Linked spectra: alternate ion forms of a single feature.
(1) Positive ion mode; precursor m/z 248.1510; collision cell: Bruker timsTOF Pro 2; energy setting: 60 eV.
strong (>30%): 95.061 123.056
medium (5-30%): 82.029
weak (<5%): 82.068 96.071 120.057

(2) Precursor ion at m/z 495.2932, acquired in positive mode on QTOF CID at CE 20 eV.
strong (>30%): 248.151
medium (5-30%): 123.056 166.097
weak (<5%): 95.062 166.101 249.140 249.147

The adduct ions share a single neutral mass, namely 247.1437 from 248.1510 as [M+H]+; 247.1430 from 495.2932 as [2M+H]+.
Formula: C12H17N5O
Fragments: from the [M+H]+ precursor, 123.056 C6H7N2O+, 120.057 C6H6N3+, 95.061 C5H7N2+
Name: N,1,5-trimethyl-N-[(1-methyl-1H-pyrazol-4-yl)methyl]-1H-pyrazole-4-carboxamide
Smiles: Cc1c(C(=O)N(C)Cc2cnn(C)c2)cnn1C
